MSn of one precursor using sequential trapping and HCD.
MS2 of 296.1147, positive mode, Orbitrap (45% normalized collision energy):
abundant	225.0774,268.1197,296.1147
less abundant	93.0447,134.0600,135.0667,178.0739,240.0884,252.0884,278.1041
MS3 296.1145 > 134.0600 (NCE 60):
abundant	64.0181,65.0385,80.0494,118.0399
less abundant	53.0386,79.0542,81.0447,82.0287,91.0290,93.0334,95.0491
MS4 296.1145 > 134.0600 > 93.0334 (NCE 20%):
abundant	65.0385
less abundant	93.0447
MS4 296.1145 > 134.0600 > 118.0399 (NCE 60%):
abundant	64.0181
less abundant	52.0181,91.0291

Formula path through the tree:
C15H14N5O2+ -(C7H6N4O)-> C8H8NO+ -(C2H3N)-> C6H5O+
Question: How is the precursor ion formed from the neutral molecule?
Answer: [M+H]+
Question: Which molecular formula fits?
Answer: C15H13N5O2
Question: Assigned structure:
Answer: C1(=O)Nc2cc(Nc3ncnc4[nH]ccc34)ccc2OC1C
